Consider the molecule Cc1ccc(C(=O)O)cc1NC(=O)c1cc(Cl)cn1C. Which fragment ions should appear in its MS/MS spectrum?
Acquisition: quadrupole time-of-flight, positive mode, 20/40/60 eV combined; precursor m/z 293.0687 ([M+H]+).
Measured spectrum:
   Peak m/z  norm. int.  annotation
    81.0577          32      C5H7N+
   114.0114          20    C5H5ClN+
   116.0269          96    C5H7ClN+
   142.0062         100   C6H5ClNO+
   178.0506          28    C9H8NO3+
   275.0586          37 C14H12ClN2O2+
CCS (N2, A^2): 169.2
